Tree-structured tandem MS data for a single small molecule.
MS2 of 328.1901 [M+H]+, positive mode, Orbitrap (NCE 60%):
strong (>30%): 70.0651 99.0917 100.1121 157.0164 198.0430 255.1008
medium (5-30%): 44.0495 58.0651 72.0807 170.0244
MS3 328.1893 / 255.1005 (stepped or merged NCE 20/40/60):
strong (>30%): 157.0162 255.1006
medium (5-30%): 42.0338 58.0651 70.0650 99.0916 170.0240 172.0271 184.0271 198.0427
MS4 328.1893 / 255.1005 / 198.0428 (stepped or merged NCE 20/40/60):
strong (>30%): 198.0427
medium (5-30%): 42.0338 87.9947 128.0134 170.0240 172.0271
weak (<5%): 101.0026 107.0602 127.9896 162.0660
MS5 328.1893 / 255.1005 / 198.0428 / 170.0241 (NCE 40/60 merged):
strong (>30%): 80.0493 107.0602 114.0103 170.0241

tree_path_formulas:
C15H27ClN5O+, minus C4H11N gives C11H16ClN4O+, minus C3H7N gives C8H9ClN3O+, minus CH2N gives C7H7ClN2O+
Provide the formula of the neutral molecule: C15H26ClN5O. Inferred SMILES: C(Cn1ncc(N2CCN(C)CC2)c(Cl)c1=O)N(CC)CC.
